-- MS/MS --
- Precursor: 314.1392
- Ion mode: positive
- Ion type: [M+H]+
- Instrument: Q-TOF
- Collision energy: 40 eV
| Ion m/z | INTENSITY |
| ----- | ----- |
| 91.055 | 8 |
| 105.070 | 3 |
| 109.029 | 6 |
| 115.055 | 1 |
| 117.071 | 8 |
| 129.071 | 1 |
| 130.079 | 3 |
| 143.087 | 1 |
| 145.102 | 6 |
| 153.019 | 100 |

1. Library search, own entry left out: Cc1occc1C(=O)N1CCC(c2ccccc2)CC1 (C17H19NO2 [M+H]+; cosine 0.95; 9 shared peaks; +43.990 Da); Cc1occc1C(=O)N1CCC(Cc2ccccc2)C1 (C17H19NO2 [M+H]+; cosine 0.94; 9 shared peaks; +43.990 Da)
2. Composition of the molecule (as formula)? C18H19NO4
3. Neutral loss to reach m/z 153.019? C11H15N
4. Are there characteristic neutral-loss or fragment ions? 91.055 = benzyl/tropylium
5. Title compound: 5-[(2-cyclopropyl-2-phenylethyl)carbamoyl]-4-methylfuran-2-carboxylic acid
6. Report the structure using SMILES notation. C(=O)(O)c1cc(C)c(C(=O)NCC(c2ccccc2)C2CC2)o1
